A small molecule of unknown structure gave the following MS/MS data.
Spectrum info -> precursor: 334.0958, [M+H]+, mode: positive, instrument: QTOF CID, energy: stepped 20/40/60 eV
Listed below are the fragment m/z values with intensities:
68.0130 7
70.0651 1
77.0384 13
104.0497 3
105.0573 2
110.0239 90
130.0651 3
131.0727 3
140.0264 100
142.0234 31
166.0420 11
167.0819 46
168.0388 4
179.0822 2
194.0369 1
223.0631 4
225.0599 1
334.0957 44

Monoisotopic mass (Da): 333.0880. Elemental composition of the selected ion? C16H17ClN3O3+. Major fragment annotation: 223.0631 C11H12ClN2O+, 167.0819 C8H11N2O2+, 166.0420 C9H9ClN+, 140.0264 C7H7ClN+, 131.0727 C9H9N+, 110.0239 C5H4NO2+, 77.0384 C6H5+, 68.0130 C3H2NO+. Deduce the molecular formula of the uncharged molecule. C16H16ClN3O3. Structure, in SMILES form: Cc1ocnc1C(=O)N(C)C1CCN(c2ccccc2Cl)C1=O.
